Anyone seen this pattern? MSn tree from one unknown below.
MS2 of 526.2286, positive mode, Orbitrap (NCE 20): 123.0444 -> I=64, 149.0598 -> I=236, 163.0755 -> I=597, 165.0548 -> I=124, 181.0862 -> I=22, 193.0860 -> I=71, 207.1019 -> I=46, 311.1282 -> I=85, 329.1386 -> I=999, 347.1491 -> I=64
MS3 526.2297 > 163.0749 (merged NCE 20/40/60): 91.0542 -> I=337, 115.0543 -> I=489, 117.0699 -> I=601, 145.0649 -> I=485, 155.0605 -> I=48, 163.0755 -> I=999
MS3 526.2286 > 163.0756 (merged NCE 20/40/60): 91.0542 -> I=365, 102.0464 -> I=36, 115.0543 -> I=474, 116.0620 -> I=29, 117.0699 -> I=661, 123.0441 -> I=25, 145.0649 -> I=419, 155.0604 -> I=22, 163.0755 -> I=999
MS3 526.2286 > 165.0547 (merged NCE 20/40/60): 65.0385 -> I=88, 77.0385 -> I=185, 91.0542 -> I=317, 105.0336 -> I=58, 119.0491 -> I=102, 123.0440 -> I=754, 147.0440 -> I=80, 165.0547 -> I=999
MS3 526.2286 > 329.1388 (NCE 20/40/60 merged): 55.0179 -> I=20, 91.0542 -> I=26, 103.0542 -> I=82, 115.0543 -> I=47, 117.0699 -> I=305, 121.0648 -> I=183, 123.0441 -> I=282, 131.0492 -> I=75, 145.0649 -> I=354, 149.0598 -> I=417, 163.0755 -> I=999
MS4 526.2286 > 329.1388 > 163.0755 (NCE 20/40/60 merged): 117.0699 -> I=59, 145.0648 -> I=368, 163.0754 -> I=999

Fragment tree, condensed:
C25H36NO11+ -(C15H25NO9)-> C10H11O2+
C25H36NO11+ -(C15H25NO9)-> C10H11O2+
C25H36NO11+ -(C16H27NO8)-> C9H9O3+
C25H36NO11+ -(C6H15NO6)-> C19H21O5+ -(C9H10O3)-> C10H11O2+
ADDUCT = [M+NH4]+
FORMULA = C25H32O11
NP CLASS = Shikimates and Phenylpropanoids; Diarylheptanoids
SMILES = O=C(CCc1ccc(O)c(O)c1)CC(CCc1ccc(O)c(O)c1)OC1OC(CO)C(O)C(O)C1O
NAME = Hirsutanonol5-O-glucoside
